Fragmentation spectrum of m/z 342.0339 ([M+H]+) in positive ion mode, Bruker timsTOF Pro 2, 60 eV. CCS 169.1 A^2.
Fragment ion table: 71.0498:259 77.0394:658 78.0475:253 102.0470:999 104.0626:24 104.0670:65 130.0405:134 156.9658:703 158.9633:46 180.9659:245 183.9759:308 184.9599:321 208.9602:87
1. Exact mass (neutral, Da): 341.0263
2. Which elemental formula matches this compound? C14H16BrNO4
3. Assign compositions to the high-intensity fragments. 156.9658 C6H6Br+; 102.0470 C8H6+; 77.0394 C6H5+
4. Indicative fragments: 77.0394 = phenyl
5. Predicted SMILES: c1c(Br)cccc1C(CC(=O)O)NC(=O)C1CCCO1
